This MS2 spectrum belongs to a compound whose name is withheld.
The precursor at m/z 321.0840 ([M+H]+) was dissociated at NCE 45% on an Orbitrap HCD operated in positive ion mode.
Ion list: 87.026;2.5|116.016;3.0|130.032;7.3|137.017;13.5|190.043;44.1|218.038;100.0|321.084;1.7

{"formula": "C14H16N4OS2", "smiles": "Cc1nc(Nc2ccccn2)sc1C(=O)N1CCSCC1", "name": "N-[4-METHYL-5-(THIOMORPHOLINE-4-CARBONYL)-1,3-THIAZOL-2-YL]PYRIDIN-2-AMINE"}
